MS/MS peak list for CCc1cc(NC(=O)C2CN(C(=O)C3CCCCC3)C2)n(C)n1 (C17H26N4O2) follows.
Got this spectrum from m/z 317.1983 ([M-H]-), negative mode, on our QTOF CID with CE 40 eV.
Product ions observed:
[71.0137,3]  [109.0649,6]  [124.0875,25]  [126.0918,13]  [139.1118,8]  [148.0879,4]  [160.0879,4]  [163.0749,3]  [166.1238,45]  [178.0983,100]  [180.1030,3]  [190.0986,2]  [207.1250,6]  [317.1971,2]
CCS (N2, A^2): 192.2
